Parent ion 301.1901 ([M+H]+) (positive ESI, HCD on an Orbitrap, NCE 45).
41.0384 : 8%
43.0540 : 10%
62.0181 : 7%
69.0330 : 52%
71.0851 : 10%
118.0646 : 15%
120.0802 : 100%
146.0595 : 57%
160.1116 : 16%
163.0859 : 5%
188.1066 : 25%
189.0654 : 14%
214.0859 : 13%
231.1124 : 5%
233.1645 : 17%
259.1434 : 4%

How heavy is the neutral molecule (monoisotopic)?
300.1838
Formula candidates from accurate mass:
C13H24F4N2O (+1.2 ppm), C11H21FN8O (+2.0 ppm), C18H24N2O2 (-3.2 ppm), C9H26FN6O2P (-3.5 ppm); 9 CHNOPSFCl formulas within 5 ppm
Molecular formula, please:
C18H24N2O2
Proposed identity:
1-CYCLOPROPANECARBONYL-N-(3-METHYLBUTYL)-2,3-DIHYDRO-1H-INDOLE-4-CARBOXAMIDE
Assigned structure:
CC(C)CCNC(=O)c1cccc2c1CCN2C(=O)C1CC1
